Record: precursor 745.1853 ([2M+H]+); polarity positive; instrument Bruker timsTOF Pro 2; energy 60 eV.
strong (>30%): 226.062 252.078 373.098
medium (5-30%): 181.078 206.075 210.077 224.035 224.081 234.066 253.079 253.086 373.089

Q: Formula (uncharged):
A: C17H16N4O4S
Q: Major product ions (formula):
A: 252.078 C14H10N3O2+; 234.066 C14H8N3O+
Q: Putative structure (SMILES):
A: O=C(Nc1ccc2[nH]c(=O)[nH]c2c1)c1cccc(S(=O)(=O)NC2CC2)c1
